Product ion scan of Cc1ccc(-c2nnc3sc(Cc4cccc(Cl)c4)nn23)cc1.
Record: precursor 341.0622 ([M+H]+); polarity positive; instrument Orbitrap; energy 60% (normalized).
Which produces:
+++ [over 30%] at m/z 125.0148.
++ [5 to 30%] at m/z 118.0647 134.0181.
+ [up to 5%] at m/z 89.0382 151.0195.
